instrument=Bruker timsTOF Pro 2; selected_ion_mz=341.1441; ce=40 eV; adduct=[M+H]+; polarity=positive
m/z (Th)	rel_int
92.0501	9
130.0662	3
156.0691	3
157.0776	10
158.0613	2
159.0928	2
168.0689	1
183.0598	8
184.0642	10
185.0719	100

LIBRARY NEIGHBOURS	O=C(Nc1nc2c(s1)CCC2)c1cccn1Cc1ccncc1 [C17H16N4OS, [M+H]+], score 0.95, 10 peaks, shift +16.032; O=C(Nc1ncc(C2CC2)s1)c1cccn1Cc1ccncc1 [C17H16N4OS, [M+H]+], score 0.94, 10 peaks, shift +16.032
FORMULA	C18H20N4OS
SMILES	CC(C)(C)c1cnc(NC(=O)c2cccn2Cc2ccncc2)s1
